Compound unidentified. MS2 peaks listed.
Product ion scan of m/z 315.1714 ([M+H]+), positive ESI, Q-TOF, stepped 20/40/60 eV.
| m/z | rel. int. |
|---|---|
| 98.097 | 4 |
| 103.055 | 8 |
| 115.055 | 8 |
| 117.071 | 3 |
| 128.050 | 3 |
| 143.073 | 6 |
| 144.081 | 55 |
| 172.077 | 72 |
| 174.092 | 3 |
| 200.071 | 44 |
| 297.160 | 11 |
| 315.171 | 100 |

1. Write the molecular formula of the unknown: C18H22N2O3
2. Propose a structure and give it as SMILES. C1(C)(O)CCCN(C(=O)c2c(C)c(=O)n(C)c3ccccc23)C1
